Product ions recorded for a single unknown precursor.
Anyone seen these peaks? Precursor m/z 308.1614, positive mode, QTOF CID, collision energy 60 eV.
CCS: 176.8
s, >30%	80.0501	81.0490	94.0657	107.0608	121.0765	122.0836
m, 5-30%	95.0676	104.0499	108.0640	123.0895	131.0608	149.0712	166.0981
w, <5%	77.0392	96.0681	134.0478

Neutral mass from [M+H]+: 308.1614 - 1.0073 = 307.1541 Da.
A 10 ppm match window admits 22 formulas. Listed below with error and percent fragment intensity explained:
C16H17N7 -1.4 ppm, 68%
C15H21N3O4 +3.0 ppm, 76%
C13H18FN7O -5.1 ppm, 77%
C15H22ClN5 -7.3 ppm, 70%
Tied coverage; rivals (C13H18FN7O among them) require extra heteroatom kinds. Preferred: C15H21N3O4, +3.0 ppm, RDBE 7.
Diagnostic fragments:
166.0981 C8H12N3O+, loss of C7H10O3
149.0712 C8H9N2O+, loss of C7H13NO3
131.0608 C8H7N2+, loss of C7H15NO4
121.0765 C7H9N2+, loss of C8H13NO4
107.0608 C6H7N2+, loss of C9H15NO4
94.0657 C6H8N+, loss of C9H14N2O4
80.0501 C5H6N+, loss of C10H16N2O4
Conclusion: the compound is Cn1cncc1C1CC1C(=O)NC1(CC(=O)O)CCCOC1, formula C15H21N3O4.
